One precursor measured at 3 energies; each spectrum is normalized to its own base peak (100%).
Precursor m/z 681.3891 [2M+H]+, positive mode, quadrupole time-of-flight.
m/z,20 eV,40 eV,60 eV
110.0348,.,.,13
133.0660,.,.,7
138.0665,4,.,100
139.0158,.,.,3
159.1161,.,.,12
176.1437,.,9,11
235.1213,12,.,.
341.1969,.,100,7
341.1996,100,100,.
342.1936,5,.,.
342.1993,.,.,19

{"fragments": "341.1969 C19H25N4O2+; 176.1437 C12H18N+; 159.1161 C12H15+; 138.0665 C6H8N3O+; 110.0348 C4H4N3O+", "formula": "C19H24N4O2", "smiles": "CCn1cc(NC(=O)C(=O)N2CCCC2c2cccc(C)c2C)cn1"}
